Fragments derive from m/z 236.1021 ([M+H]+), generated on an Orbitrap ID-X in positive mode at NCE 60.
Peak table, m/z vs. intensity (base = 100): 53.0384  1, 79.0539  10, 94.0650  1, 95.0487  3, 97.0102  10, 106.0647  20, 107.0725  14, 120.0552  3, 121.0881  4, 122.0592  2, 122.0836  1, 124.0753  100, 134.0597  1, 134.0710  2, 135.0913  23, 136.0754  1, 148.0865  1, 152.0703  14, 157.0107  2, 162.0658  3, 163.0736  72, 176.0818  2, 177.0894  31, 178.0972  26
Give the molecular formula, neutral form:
C11H13N3O3
Propose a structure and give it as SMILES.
Cc1cc(C)c2c(OCC(=O)O)nn(C)c2n1
